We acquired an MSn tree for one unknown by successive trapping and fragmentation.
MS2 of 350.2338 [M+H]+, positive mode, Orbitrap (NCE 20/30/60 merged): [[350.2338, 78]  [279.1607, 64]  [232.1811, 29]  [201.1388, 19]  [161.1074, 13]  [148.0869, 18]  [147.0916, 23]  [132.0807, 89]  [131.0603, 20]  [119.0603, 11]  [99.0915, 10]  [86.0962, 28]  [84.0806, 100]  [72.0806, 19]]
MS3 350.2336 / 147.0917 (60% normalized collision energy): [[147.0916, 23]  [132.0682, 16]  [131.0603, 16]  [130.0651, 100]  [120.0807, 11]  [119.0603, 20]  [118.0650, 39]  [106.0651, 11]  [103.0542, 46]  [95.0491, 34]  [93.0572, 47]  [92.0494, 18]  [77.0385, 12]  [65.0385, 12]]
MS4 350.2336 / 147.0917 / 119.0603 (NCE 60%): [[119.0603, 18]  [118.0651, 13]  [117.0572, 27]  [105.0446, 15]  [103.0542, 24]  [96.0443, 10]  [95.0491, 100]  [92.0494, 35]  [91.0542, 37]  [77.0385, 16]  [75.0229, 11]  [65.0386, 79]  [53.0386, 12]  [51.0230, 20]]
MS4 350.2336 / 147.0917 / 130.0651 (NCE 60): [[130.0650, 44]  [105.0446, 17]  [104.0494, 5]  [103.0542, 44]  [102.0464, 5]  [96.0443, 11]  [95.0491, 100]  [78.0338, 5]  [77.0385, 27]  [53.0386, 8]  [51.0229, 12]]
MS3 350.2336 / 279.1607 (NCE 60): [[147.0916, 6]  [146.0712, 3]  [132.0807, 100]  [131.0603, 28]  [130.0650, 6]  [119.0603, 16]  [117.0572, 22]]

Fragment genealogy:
C21H28N5+, minus C12H17N3 gives C9H11N2+, minus C2H4 gives C7H7N2+
C21H28N5+, minus C12H17N3 gives C9H11N2+, minus H3N gives C9H8N+
C21H28N5+, minus C4H9N gives C17H19N4+
- Elemental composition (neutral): C21H27N5
- Compound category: Quinolines and derivatives / Aminoquinolines and derivatives
- What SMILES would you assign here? NCCCCN(Cc1nc2ccccc2[nH]1)C1CCCc2cccnc21
